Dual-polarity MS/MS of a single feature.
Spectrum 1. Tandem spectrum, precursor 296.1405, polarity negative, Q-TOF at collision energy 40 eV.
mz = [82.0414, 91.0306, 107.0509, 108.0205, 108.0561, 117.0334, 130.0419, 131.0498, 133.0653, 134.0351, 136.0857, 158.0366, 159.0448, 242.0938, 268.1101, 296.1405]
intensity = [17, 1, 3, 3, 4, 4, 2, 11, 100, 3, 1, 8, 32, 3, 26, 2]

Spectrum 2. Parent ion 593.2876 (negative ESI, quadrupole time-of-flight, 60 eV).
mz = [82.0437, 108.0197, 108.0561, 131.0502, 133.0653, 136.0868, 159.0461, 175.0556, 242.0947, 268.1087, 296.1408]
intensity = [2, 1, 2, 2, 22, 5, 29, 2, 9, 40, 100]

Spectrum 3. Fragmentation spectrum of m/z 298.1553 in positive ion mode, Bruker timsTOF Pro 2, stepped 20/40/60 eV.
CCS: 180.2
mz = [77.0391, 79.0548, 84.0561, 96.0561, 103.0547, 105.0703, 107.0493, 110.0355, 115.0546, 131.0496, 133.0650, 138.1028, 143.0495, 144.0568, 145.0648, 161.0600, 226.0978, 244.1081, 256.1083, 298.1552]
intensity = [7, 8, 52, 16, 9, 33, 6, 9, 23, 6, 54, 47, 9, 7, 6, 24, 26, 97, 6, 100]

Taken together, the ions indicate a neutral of 297.1478 from 296.1405 as [M-H]-, 297.1474 from 593.2876 as [2M-H]-, 297.1480 from 298.1553 as [M+H]+.
1. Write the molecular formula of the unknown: C17H19N3O2
2. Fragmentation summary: from the [M+H]+ precursor, 244.1081 C13H14N3O2+; 138.1028 C7H12N3+; 133.0650 C9H9O+; 105.0703 C8H9+; 84.0561 C3H6N3+
3. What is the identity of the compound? rac-(1R,2R)-N-(1-cyclobutyl-1H-pyrazol-5-yl)-2-(3-hydroxyphenyl)cyclopropane-1-carboxamide
4. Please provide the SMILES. O=C(Nc1ccnn1C1CCC1)C1CC1c1cccc(O)c1
